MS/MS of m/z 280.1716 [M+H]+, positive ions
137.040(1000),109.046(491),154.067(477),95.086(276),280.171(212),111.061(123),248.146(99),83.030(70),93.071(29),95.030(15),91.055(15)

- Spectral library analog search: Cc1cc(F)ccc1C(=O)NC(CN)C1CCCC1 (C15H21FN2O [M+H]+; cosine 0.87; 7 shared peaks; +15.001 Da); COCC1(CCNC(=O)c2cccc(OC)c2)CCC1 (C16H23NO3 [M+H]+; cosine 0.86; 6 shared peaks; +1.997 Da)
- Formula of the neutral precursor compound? C16H22FNO2
- Write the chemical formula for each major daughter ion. 154.067 C8H9FNO+; 137.040 C8H6FO+; 109.046 C7H6F+
- Please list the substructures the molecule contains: amide; methoxy; benzene ring; aryl fluoride
- What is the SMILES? COCC1CCC(NC(=O)c2cc(F)ccc2C)CC1
- MS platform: Bruker timsTOF Pro 2
- Collision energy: stepped 20/40/60 eV
- CCS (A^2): 163.4
